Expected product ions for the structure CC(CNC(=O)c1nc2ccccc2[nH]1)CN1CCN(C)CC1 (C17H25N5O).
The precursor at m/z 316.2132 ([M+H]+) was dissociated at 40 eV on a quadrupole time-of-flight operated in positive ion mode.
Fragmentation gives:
above 30% of base peak: 145.040, 174.067, 198.161
5-30%: 119.061, 141.103, 196.145, 216.114
below 5%: 98.084, 101.108
Ion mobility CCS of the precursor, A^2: 180.2
